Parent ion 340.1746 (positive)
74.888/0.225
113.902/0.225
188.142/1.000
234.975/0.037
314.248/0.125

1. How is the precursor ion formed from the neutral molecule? [M+H]+
2. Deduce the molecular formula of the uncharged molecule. C16H20F3N5
3. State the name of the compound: 5-{[2-(2,5-dimethylphenyl)pyrrolidin-1-yl]methyl}-1-(2,2,2-trifluoroethyl)-1H-1,2,3,4-tetrazole
4. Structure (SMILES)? Cc1ccc(C)c(C2CCCN2Cc2nnnn2CC(F)(F)F)c1
5. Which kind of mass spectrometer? Bruker timsTOF Pro 2
6. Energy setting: 20 eV
7. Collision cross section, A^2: 247.5
